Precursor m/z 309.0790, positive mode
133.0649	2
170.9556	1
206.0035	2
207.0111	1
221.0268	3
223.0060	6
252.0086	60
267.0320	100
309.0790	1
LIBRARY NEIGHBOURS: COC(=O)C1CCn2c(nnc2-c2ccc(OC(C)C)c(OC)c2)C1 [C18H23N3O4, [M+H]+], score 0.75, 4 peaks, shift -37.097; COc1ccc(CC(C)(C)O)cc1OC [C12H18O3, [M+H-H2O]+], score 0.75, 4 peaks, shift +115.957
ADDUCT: [M+H]+
CANDIDATE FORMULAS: C15H16O5S (-0.4 ppm), C13H10F2N4O3 (-1.2 ppm), C9H14F5N2O2P (+1.4 ppm); 35 CHNOPSFCl formulas within 5 ppm
FORMULA: C15H16O5S
FRAGMENTS: 267.0320 C12H11O5S+; 252.0086 C11H8O5S+; 223.0060 C10H7O4S+
GROUPS: ester, methoxy, benzene ring
SMILES: COc1ccc2cc(C(=O)OC(C)C)sc(=O)c2c1OC
INSTRUMENT: Orbitrap ID-X
COLLISION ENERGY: 30% (normalized)
